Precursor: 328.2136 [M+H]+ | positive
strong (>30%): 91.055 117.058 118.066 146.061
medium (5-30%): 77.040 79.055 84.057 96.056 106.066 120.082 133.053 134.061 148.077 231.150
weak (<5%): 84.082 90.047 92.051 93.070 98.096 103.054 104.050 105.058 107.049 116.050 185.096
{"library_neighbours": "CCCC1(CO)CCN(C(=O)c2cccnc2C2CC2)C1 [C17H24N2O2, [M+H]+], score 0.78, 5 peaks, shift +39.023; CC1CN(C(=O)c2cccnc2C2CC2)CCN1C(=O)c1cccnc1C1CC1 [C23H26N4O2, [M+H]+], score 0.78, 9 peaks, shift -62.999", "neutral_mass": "327.2059", "formula": "C18H25N5O", "precursor_ion": "C18H26N5O+", "fragments": "148.077 C9H10NO+, 146.061 C9H8NO+, 134.061 C8H8NO+, 120.082 C8H10N+, 118.066 C8H8N+, 117.058 C8H7N+, 91.055 C7H7+, 84.057 C3H6N3+", "diagnostic_ions": "77.040 = phenyl", "groups": "amide, aniline nitrogen, benzene ring, piperidine", "smiles": "Cc1cc(C(=O)N2CCCC(C)C2)ccc1NCc1ncnn1C", "instrument": "Bruker timsTOF Pro 2", "collision_energy": "60 eV", "ccs": "188.1"}
